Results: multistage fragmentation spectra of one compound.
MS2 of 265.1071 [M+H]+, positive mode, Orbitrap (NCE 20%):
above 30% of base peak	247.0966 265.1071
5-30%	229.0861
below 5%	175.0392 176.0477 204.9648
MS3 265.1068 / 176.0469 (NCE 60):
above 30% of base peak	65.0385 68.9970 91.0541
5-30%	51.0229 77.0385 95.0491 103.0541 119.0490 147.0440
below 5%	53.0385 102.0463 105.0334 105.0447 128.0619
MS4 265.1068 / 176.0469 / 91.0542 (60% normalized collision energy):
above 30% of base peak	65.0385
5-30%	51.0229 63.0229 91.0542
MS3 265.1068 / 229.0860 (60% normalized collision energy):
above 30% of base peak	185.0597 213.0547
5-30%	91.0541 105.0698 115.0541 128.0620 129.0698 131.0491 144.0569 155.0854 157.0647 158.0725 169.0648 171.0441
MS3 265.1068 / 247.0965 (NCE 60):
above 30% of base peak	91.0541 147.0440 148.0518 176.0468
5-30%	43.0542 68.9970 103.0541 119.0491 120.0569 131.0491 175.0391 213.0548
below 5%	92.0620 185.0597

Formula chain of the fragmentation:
C14H17O5+, minus C4H9O2 gives C10H8O3+
C14H17O5+, minus H4O2 gives C14H13O3+
C14H17O5+, minus H2O gives C14H15O4+
Identify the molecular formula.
C14H16O5
Compound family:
Phenylpropanoids and polyketides / Coumarins and derivatives
Biosynthetic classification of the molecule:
Shikimates and Phenylpropanoids / Coumarins
Assigned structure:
CC(C)(O)C(O)Cc1cc2ccc(=O)oc2cc1O
Compound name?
(+)-Peusedanol
